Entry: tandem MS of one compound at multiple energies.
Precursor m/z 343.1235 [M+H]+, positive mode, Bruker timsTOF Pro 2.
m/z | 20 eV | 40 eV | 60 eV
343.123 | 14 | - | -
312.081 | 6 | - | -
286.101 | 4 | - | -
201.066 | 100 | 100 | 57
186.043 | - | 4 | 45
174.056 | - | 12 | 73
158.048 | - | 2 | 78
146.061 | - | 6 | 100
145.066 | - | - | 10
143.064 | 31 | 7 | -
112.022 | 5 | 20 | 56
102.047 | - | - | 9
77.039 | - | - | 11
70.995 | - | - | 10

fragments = 201.066 C11H9N2O2+; 186.043 C10H6N2O2+; 158.048 C9H6N2O+; 143.064 C6H11N2S+; 112.022 C5H6NS+; 77.039 C6H5+
formula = C17H18N4O2S
smiles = COc1ccc(-c2n[nH]cc2C(=O)N(C)Cc2csc(C)n2)cc1
name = 3-(4-methoxyphenyl)-N-methyl-N-[(2-methyl-1,3-thiazol-4-yl)methyl]-1H-pyrazole-4-carboxamide
